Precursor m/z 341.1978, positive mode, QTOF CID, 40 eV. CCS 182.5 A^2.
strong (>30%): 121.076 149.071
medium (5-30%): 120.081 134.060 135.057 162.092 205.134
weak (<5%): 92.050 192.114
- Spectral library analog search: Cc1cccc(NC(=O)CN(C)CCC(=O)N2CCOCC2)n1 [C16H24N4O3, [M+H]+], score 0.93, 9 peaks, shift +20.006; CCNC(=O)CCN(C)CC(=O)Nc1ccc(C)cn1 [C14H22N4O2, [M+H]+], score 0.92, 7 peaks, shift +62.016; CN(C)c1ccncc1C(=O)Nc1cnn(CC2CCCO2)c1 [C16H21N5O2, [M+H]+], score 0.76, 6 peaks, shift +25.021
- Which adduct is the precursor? [M+H]+
- exact_mass_neutral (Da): 340.1899
- What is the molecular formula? C19H24N4O2
- Calculated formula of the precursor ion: C19H25N4O2+
- If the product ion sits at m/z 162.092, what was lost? C9H13N3O
- Putative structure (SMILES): Cc1ccc(NC(=O)CN(C)CCC(=O)Nc2ccccc2C)nc1
